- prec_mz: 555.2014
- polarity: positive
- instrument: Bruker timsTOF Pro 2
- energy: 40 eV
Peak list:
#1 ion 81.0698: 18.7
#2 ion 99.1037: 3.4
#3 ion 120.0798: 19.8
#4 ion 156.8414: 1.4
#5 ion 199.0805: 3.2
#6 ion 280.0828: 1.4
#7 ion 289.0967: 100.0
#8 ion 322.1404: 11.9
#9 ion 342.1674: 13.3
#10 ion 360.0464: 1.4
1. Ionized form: [2M+Na]+
2. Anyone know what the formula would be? C13H15FN2O3
3. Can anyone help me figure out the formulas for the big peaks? 99.1037 C6H13N+, 81.0698 C6H9+
4. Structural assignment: O=C(NC1(C(=O)O)CCCCC1)c1ccncc1F
